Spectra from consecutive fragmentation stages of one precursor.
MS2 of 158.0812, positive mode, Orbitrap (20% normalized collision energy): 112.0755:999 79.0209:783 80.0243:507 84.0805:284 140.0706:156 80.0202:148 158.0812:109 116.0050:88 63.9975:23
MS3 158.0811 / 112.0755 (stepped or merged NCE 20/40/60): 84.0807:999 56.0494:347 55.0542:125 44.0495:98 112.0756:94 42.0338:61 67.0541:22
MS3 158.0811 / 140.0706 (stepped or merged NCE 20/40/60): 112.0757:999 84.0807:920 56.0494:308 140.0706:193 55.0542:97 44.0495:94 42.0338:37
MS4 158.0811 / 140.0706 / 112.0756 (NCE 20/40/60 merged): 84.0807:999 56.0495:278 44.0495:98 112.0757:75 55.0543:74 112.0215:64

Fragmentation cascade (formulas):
C7H12NO3+, minus CH2O2 gives C6H10NO+
C7H12NO3+, minus H2O gives C7H10NO2+, minus CO gives C6H10NO+
{"adduct": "[M+H]+", "formula": "C7H11NO3", "name": "(2-oxopiperidin-1-yl)acetic acid", "smiles": "O=C(O)CN1CCCCC1=O"}
